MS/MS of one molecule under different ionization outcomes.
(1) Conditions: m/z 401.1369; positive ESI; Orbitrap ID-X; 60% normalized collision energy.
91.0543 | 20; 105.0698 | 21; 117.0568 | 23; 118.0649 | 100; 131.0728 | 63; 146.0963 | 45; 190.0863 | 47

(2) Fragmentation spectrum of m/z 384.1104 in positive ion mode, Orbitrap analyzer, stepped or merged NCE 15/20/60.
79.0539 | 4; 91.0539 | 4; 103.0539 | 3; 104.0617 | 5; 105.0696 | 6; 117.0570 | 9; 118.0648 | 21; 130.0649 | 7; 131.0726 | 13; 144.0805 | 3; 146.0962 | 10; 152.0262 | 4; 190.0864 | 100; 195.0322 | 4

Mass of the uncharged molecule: 383.1031 from 401.1369 as [M+NH4]+, 383.1031 from 384.1104 as [M+H]+.
1. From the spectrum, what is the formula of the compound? C20H18ClN3O3
2. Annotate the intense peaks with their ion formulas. from the [M+H]+ precursor, 190.0864 C11H12NO2+, 146.0962 C10H12N+, 131.0726 C9H9N+, 118.0648 C8H8N+, 117.0570 C8H7N+
3. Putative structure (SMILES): CC(NC(=O)c1cc2cc(Cl)ccc2[nH]1)c1cccc(N2CCOC2=O)c1
